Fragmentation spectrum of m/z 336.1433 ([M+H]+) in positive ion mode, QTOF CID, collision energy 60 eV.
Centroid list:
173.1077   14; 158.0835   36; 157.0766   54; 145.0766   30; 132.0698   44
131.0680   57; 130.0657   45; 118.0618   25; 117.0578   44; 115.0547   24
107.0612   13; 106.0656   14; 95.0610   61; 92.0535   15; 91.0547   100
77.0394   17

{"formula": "C16H16F3N5", "smiles": "FC(F)(F)c1ccc(N2C3C=C(c4ccnn4C)CC2CC3)nn1"}
